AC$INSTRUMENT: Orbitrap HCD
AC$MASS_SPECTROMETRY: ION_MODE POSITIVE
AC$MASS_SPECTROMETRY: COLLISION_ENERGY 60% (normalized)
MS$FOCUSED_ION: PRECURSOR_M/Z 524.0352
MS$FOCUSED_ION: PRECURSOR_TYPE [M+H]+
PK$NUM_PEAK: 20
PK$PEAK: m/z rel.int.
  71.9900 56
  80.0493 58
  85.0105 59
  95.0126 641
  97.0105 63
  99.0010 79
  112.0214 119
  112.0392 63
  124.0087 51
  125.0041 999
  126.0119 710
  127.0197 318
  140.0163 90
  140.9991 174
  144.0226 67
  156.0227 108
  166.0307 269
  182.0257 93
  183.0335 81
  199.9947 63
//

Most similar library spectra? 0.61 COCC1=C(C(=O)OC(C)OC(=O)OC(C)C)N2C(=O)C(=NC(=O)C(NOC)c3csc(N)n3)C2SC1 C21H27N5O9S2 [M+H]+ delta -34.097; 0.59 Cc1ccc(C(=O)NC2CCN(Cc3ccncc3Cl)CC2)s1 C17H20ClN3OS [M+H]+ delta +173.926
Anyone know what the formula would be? C19H17N5O7S3
Can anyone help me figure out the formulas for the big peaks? 166.0307 C6H6N4S+; 156.0227 C5H6N3OS+; 140.9991 C4H3N3OS+; 127.0197 C4H5N3S+; 126.0119 C4H4N3S+; 125.0041 C4H3N3S+; 112.0214 C5H6NS+; 95.0126 C5H3O2+
Which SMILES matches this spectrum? CON=C(C(=O)NC1C(=O)N2C(C(=O)O)=C(CSC(=O)c3ccco3)CSC12)c1csc(N)n1
Proposed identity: Ceftiofur
